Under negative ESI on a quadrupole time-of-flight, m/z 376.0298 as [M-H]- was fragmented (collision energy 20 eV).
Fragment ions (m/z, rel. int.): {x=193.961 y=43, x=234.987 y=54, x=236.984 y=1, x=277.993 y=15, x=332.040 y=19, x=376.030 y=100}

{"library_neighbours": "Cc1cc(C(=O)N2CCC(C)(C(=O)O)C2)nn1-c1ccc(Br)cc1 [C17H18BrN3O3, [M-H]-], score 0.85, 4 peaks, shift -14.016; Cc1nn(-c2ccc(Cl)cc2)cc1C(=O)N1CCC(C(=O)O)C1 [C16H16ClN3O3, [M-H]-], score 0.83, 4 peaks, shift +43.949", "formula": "C16H16BrN3O3", "fragments": "332.040 C15H15BrN3O-; 277.993 C11H9BrN3O-; 234.987 C10H8BrN2-", "groups": "carboxylic acid, amide, benzene ring, pyrrolidine, pyrazole, aryl bromide", "smiles": "Cc1cc(C(=O)N2CCC(C(=O)O)C2)nn1-c1ccc(Br)cc1"}
